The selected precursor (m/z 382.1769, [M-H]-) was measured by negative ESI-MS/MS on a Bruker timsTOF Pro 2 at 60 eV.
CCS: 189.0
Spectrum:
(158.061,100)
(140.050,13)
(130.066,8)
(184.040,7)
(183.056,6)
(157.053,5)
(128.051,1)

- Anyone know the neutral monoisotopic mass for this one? 383.1845
- Determine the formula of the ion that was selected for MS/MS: C21H24N3O4-
- Product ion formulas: 184.040 C11H6NO2-; 183.056 C11H7N2O-; 158.061 C10H8NO-; 157.053 C10H7NO-; 140.050 C10H6N-; 130.066 C9H8N-
- State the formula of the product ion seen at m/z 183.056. C11H7N2O-
- Which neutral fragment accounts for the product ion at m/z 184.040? C10H18N2O2
- Molecular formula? C21H25N3O4
- Number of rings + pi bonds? 11
- Detected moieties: amide; phenol; benzene ring; pyridine; piperidine; morpholine
- Give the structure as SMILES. Cc1c(C(=O)N2CCCC(C(=O)N3CCOCC3)C2)c(O)nc2ccccc12
